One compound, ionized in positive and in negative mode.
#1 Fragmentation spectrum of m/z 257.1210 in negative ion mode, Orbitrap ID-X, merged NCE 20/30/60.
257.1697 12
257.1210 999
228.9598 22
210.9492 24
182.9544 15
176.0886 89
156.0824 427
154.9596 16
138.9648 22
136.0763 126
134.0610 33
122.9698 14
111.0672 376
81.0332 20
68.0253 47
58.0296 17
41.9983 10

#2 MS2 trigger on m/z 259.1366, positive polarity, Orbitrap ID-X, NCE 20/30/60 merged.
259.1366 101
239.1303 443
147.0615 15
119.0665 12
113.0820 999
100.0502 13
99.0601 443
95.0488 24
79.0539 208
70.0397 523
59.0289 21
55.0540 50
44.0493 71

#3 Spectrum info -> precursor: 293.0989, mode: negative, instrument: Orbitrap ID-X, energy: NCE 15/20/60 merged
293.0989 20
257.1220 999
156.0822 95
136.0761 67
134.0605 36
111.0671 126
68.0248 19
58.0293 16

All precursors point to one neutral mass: 258.1283 from 257.1210 as [M-H]-; 258.1293 from 259.1366 as [M+H]+; 258.1295 from 293.0989 as [M+Cl]-.
Formula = C11H16F2N4O
Fragments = from the [M+Cl]- precursor, 257.1220 C11H15F2N4O-; 111.0671 C4H7N4-
Smiles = CN(Cc1ncn[nH]1)C(=O)C1CCC(F)(F)CC1
